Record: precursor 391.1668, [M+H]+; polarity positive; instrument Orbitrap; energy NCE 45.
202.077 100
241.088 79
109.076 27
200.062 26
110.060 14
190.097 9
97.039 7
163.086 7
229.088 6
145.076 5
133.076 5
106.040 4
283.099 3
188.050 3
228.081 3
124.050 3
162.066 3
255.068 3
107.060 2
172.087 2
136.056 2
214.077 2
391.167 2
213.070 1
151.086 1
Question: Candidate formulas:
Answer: C12H25ClF2N6O4 (+0.3 ppm), C21H19FN6O (-2.3 ppm), C13H21ClF2N10 (-3.1 ppm), C15H32ClFN2O2S2 (+4.5 ppm), C20H26N2O4S (-4.6 ppm); 59 CHNOPSFCl formulas within 5 ppm
Question: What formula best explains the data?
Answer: C21H19FN6O
Question: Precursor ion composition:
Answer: C21H20FN6O+
Question: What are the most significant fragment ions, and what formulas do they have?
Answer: 241.088 C13H10FN4+; 109.076 C6H9N2+; 97.039 C4H5N2O+
Question: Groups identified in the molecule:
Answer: amide; benzene ring; pyridine; imidazole; aryl fluoride
Question: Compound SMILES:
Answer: O=C(CCNc1c(-c2ccc(F)cc2)nc2cnccn12)NCc1ccccn1
Question: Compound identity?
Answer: 3-{[2-(4-FLUOROPHENYL)IMIDAZO[1,2-A]PYRAZIN-3-YL]AMINO}-N-[(PYRIDIN-2-YL)METHYL]PROPANAMIDE
